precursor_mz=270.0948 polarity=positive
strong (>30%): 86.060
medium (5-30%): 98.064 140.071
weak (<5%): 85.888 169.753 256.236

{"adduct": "[M+H-NH3]+", "neutral_mass": "286.1129", "formula": "C13H16F2N2O3", "smiles": "CC(Oc1ccc(F)c(F)c1)C(=O)NCCCC(N)=O", "instrument": "Bruker timsTOF Pro 2", "collision_energy": "20/40/60 eV combined", "ccs": "154.8"}
